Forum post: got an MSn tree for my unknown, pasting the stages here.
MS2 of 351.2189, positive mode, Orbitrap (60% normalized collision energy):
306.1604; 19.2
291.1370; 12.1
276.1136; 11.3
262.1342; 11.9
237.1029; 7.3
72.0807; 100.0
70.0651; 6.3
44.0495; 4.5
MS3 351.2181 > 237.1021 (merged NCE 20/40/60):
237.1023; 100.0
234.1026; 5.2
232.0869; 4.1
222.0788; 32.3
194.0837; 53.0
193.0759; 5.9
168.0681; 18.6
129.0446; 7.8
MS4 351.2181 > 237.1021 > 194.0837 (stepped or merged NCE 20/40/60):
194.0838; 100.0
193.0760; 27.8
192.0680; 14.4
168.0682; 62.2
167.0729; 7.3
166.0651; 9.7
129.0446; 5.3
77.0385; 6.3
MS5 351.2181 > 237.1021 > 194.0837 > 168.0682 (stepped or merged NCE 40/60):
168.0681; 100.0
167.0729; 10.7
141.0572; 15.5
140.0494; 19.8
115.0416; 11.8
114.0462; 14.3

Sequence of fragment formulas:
C21H27N4O+ -(C6H14N2)-> C15H13N2O+ -(C2H3O)-> C13H10N2+ -(C2H2)-> C11H8N2+
Question: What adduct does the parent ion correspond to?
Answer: [M+H]+
Question: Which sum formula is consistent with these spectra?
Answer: C21H26N4O
Question: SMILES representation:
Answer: CCN(CCN(C)C)c1nc(-c2ccc(OC)cc2)nc2ccccc12
Question: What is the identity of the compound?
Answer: N-[2-(DIMETHYLAMINO)ETHYL]-N-ETHYL-2-(4-METHOXYPHENYL)QUINAZOLIN-4-AMINE
